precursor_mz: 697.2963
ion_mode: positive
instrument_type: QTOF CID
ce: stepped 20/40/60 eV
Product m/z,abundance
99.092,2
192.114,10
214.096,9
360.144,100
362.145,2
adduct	[2M+Na]+
formula	C18H19N5O2
precursor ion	C36H38N10NaO4+
name	1-[(3-phenyl-1,2,4-oxadiazol-5-yl)methyl]-4-(1H-pyrrole-2-carbonyl)piperazine
smiles	O=C(c1ccc[nH]1)N1CCN(Cc2nc(-c3ccccc3)no2)CC1
